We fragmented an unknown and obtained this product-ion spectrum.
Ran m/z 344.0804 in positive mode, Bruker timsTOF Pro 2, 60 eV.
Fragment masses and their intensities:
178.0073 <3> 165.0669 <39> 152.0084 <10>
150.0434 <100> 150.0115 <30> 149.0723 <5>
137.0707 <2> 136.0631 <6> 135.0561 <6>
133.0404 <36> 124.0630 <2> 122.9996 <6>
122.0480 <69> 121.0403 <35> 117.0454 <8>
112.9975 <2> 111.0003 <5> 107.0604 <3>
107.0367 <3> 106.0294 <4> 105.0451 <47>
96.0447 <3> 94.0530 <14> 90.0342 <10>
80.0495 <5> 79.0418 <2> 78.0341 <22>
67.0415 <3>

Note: [M+H]+ assumed; M = 344.0804 - 1.0073 = 343.0731 Da.
Mass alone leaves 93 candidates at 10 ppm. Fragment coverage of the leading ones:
C12H11F2N5O5 +0.9 ppm, 100%
C17H14ClN3O3 +2.2 ppm, 100%
C15H13N5O3S -2.3 ppm, 100%
C16H14N3O4P +2.7 ppm, 100%
Fragment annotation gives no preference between C17H14ClN3O3 and C12H11F2N5O5; C17H14ClN3O3 is the formula (+2.2 ppm, RDBE 12).
Annotated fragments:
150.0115 C8H5ClN+, loss of C9H10N2O3
133.0404 C7H5N2O+, loss of C10H10ClNO2
121.0403 C6H5N2O+, loss of C11H10ClNO2
105.0451 C6H5N2+, loss of C11H10ClNO3
94.0530 C5H6N2+, loss of C12H9ClNO3
90.0342 C6H4N+, loss of C11H11ClN2O3
78.0341 C5H4N+, loss of C12H11ClN2O3
Matched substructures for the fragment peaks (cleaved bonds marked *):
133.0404 *C(=O)Nc1ccc(*)nc1C
105.0451 *Nc1ccc(*)nc1C
90.0342 *c1ccc(*)c(C)n1
Thus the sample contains 3-(3-chlorophenyl)-N-(6-methoxy-2-methylpyridin-3-yl)-1,2-oxazole-5-carboxamide (C17H14ClN3O3), drawn as COc1ccc(NC(=O)c2cc(-c3cccc(Cl)c3)no2)c(C)n1.
